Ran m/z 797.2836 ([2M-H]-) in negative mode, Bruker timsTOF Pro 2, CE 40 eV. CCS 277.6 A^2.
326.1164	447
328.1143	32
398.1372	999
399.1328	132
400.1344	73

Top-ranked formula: C19H26ClNO6
Substructures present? carboxylic acid, amide, methoxy, benzene ring, aryl chloride
Which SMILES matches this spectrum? COc1cc(C(=O)N(CCC(=O)O)C2CCOCC2)cc(Cl)c1OC(C)C
